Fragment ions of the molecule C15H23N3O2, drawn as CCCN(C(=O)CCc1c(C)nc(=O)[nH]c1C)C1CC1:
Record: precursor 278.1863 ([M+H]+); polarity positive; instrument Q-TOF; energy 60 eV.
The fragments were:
68.0509 3 C4H6N+
77.0395 6
80.0508 5 C5H6N+
82.0664 12 C5H8N+
92.0503 7 C6H6N+
93.0586 6 C6H7N+
94.0660 25 C6H8N+
95.0620 44 C5H7N2+
96.0455 16 C5H6NO+
100.1129 4 C6H14N+
108.0452 9 C6H6NO+
108.0816 5 C7H10N+
109.0773 25 C6H9N2+
110.0609 7 C6H8NO+
120.0448 4 C7H6NO+
121.0403 3 C6H5N2O+
122.0479 8 C6H6N2O+
137.0715 100 C7H9N2O+
151.0867 10 C8H11N2O+
CCS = 168.7
